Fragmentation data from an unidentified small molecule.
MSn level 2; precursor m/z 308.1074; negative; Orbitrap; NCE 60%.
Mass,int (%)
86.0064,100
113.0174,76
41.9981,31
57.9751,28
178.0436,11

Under [M-H]-, neutral M equals 308.1074 + 1.0073 = 309.1147 Da.
Within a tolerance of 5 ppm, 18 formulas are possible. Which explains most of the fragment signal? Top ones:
C14H19N3O3S -0.1 ppm, 100%
C9H20ClN7OS +2.7 ppm, 95%
C8H20N7O2PS +3.2 ppm, 100%
Candidate C14H19N3O3S preferred (-0.1 ppm, RDBE 7); candidates such as C8H20N7O2PS achieve the same coverage only with more heteroatom kinds.
Formulas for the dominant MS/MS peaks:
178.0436 C8H8N3S-, loss of C6H10O3
113.0174 C4H5N2S-, loss of C10H13NO3
86.0064 C3H4NS-, loss of C11H14N2O3
41.9981 CNO-, loss of C13H18N2O2S; cyanate
Observed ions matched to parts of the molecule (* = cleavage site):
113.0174 *Nc1cnc(C)s1
86.0064 *c1cnc(*)s1
With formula C14H19N3O3S, the structure that explains the spectrum is c1(C)ncc(NC(=O)C(=O)NC2CC3CC(CO)CC32)s1.
